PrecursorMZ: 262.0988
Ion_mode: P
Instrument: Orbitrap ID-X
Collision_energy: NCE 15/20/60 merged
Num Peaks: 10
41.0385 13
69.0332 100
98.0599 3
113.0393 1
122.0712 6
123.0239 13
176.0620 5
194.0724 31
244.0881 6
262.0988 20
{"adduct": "[M+H]+", "formula": "C13H12FN3O2", "name": "N-{[5-(4-fluorophenyl)-1,2,4-oxadiazol-3-yl]methyl}cyclopropanecarboxamide", "smiles": "o1nc(CNC(=O)C2CC2)nc1-c1ccc(F)cc1"}
